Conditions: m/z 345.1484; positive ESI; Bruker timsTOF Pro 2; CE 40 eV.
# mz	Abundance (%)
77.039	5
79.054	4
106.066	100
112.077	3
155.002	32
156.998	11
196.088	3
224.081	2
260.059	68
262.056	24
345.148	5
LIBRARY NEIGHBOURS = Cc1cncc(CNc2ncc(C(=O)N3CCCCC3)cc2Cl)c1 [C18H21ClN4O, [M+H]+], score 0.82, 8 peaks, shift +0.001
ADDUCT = [M+H]+
FORMULA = C18H21ClN4O
RDBE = 10
SMILES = Cc1ccc(CNc2ncc(C(=O)N3CCCCC3)cc2Cl)cn1
NAME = 3-chloro-N-[(6-methylpyridin-3-yl)methyl]-5-(piperidine-1-carbonyl)pyridin-2-amine
